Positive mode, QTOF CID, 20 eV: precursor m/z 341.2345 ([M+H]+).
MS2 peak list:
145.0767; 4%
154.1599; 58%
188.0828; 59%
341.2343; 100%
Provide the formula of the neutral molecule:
C20H28N4O
What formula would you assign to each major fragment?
188.0828 C10H10N3O+; 154.1599 C10H20N+; 145.0767 C9H9N2+
Any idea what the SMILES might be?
CC1(C)CC2CC(C)(CN2C(=O)NCCc2nc3ccccc3[nH]2)C1
